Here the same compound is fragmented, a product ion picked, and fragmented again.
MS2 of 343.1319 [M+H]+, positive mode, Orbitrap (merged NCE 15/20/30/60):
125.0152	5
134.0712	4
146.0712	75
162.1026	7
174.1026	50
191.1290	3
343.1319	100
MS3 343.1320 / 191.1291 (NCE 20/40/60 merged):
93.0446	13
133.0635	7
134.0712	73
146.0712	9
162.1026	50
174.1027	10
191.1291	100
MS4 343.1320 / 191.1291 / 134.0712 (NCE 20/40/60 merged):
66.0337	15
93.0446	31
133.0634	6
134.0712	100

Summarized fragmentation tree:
C18H20ClN4O+, minus C8H5ClO gives C10H15N4+, minus C3H7N gives C7H8N3+
Identify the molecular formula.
C18H19ClN4O
Name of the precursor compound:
2-(4-CHLOROPHENYL)-N-(2-{3-ETHYL-3H-IMIDAZO[4,5-B]PYRIDIN-2-YL}ETHYL)ACETAMIDE
Resolved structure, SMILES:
C(C(=O)NCCc1nc2cccnc2n1CC)c1ccc(Cl)cc1
